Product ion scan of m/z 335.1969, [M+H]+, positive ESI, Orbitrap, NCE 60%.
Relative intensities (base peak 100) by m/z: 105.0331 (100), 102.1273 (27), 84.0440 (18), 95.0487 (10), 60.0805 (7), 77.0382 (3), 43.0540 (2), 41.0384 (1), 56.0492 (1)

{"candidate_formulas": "C18H26N2O4 (+1.1 ppm), C15H27FN2O5 (-2.3 ppm), C11H23F5N6 (-2.4 ppm), C12H27N6O3P (+4.2 ppm); 14 CHNOPSFCl formulas within 5 ppm", "formula": "C18H26N2O4", "diagnostic_ions": "105.0331 = benzoyl; 77.0382 = phenyl", "smiles": "N(CCC)(CCC)C(=O)C(CCC(=O)O)NC(=O)c1ccccc1", "name": "proglumide"}
